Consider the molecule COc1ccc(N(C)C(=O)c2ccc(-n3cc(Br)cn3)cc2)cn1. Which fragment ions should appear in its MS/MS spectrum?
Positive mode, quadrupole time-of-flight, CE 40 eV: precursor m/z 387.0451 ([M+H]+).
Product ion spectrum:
mz = np.array([261.998, 248.966, 185.072, 387.046, 137.072, 246.974, 235.995, 155.073, 220.971, 171.057, 355.020, 123.056, 157.077, 262.982])
y = np.array([100, 59, 20, 12, 7, 7, 6, 4, 4, 3, 3, 3, 3, 3])
CCS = 253.7
